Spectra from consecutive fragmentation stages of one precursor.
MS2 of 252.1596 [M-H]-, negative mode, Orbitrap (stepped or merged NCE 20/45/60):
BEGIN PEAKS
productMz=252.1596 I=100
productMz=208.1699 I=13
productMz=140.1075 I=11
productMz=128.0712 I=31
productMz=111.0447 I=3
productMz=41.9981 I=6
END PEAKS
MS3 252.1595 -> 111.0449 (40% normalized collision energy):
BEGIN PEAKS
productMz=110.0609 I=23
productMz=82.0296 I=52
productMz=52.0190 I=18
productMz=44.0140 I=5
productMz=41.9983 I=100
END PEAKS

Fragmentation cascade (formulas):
C14H22NO3- -(C8H15NO)-> C6H7O2-
1. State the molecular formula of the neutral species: C14H23NO3
2. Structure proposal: O=C(O)C1CCC(NC(=O)C2CCCCCC2)C1
